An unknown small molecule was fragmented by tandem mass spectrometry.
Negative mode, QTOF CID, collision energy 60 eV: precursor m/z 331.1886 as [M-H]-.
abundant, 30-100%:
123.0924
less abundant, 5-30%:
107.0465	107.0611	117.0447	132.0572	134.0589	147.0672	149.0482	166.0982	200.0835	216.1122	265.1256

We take [M-H]-, so the intact neutral weighs 331.1886 + 1.0073 = 332.1959 Da.
Considering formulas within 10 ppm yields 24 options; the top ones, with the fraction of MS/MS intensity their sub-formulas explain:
C16H24N6O2 -0.6 ppm, 87%
C13H25FN6O3 -4.0 ppm, 83%
C14H29N4O3P -5.6 ppm, 77%
best_formula=C16H24N6O2 ppm_error=-0.6 rdbe=8
Which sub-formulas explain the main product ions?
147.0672 C7H7N4-, loss of C9H16N2O2
132.0572 C7H6N3-, loss of C9H17N3O2
123.0924 C7H11N2-, loss of C9H12N4O2
117.0447 C7H5N2-, loss of C9H18N4O2
107.0611 C6H7N2-, loss of C10H16N4O2
Fragment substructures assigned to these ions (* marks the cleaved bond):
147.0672 *C1CC(c2nncn2C)N(*)C1
123.0924 *c1cc(C(C)(C)C)n[nH]1
With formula C16H24N6O2, the structure that explains the spectrum is c1c(C(C)(C)C)n[nH]c1C(=O)N1CC(OC)CC1c1nncn1C.
